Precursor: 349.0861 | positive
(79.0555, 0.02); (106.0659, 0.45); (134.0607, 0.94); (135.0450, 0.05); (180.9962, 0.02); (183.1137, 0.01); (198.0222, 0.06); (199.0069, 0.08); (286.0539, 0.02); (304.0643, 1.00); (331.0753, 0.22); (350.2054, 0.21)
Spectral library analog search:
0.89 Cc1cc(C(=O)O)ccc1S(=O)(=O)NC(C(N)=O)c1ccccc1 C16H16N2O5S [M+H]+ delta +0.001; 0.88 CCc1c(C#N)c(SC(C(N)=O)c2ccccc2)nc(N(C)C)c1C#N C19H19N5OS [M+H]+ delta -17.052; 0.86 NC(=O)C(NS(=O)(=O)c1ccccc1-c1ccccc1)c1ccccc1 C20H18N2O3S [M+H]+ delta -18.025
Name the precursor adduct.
[M+H]+
Anyone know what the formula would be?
C16H16N2O5S
Molecular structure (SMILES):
C(=O)(O)c1cccc(S(=O)(=O)NC(C(N)=O)c2ccccc2)c1C
Which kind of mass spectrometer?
Bruker timsTOF Pro 2
Energy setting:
20 eV
CCS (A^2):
175.8
